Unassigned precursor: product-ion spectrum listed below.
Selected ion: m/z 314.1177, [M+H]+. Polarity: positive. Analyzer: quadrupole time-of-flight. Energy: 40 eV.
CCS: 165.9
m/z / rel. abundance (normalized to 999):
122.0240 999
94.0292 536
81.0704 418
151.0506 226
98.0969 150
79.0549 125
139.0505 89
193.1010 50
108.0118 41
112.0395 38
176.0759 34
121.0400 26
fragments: 151.0506 C7H7N2O2+, 122.0240 C6H4NO2+, 98.0969 C6H12N+, 94.0292 C5H4NO+, 81.0704 C6H9+
formula: C13H19N3O4S
rdbe: 6
smiles: CS(=O)(=O)NC1CCCC1CNC(=O)c1ncccc1O
